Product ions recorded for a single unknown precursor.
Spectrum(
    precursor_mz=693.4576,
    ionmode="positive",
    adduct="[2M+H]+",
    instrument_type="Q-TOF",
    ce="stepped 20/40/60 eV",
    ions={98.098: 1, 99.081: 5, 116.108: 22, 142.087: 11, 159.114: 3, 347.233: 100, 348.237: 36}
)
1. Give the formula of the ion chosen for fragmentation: C40H61N4O6+
2. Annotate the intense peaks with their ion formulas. 347.233 C20H31N2O3+, 142.087 C7H12NO2+, 116.108 C6H14NO+
3. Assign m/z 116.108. C6H14NO+
4. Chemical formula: C20H30N2O3
5. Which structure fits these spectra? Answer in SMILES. COc1cccc(C2(CNC(=O)N3CCC(CCO)C3)CCCC2)c1
6. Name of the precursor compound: 3-(2-hydroxyethyl)-N-{[1-(3-methoxyphenyl)cyclopentyl]methyl}pyrrolidine-1-carboxamide
